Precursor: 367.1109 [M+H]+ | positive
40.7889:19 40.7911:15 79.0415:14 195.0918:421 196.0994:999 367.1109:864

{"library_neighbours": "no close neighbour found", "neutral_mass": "366.1038", "formula": "C20H18N2O3S", "smiles": "COc1ccc(S(=O)(=O)Nc2ccccc2C=Cc2ccncc2)cc1", "instrument": "Orbitrap ID-X", "collision_energy": "NCE 20"}
